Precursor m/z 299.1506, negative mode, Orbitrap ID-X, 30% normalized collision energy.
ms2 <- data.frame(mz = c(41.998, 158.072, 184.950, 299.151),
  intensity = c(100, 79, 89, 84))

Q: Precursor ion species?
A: [M-H]-
Q: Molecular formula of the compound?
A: C16H20N4O2
Q: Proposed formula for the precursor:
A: C16H19N4O2-
Q: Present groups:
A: amide; alcohol; pyridine; pyrazole
Q: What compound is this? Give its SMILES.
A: O=C(NC1CCC(O)CC1)c1cncc(-c2cnn(C)c2)c1
